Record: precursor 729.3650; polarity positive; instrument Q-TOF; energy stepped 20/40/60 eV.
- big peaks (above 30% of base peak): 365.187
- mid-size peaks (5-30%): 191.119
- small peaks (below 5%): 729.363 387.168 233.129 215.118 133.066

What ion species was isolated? [2M+H]+. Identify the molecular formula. C22H24N2O3. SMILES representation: O=C(CC1CCOc2ccccc21)Nc1cccc(N2CCCCC2=O)c1.
